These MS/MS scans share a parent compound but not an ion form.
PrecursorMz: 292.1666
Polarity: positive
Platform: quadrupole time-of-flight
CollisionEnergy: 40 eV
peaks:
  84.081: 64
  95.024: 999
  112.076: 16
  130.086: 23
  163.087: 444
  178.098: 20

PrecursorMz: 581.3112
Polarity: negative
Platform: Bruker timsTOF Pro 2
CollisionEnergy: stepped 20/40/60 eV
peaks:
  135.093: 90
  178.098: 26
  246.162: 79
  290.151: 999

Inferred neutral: 291.1593 from 292.1666 as [M+H]+, 291.1592 from 581.3112 as [2M-H]-
1. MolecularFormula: C15H21N3O3
2. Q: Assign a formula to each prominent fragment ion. from the [2M-H]- precursor, 290.151 C15H20N3O3-, 246.162 C14H20N3O-, 135.093 C8H11N2-
3. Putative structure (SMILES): O=C(c1ccn(C2CCCC2)n1)N1CCC(C)(C(=O)O)C1
